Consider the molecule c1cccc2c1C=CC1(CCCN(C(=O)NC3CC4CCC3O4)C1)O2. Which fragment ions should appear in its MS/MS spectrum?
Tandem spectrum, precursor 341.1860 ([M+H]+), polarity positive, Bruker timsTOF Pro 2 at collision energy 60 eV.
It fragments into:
-----
172.0765  100%
131.0495  78%
200.1078  70%
107.0495  31%
172.1129  28%
129.0703  26%
144.0812  22%
-----
Collision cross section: 176.1
